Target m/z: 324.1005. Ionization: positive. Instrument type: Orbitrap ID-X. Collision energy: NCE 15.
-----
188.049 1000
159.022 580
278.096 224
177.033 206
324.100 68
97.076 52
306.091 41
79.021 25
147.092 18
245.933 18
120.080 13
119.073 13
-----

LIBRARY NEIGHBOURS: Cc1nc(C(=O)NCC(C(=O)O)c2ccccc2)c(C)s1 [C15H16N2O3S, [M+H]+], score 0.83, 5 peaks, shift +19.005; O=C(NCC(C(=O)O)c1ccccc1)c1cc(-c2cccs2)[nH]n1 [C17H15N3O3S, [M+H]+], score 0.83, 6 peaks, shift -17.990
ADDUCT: [M+H]+
CANDIDATE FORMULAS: C17H13F4NO (-0.3 ppm), C14H17N3O4S (-2.3 ppm), C14H20ClF2NOS (+3.1 ppm), C14H14F5NO2 (-3.9 ppm); 32 CHNOPSFCl formulas within 5 ppm
FORMULA: C14H17N3O4S
PRECURSOR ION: C14H18N3O4S+
FRAGMENTS: 306.091 C14H16N3O3S+; 278.096 C13H16N3O2S+; 188.049 C6H10N3O2S+; 159.022 C5H7N2O2S+; 97.076 C5H9N2+
RDBE: 8
SMILES: c1cccc(C(CNS(=O)(=O)c2cnn(C)c2C)C(=O)O)c1
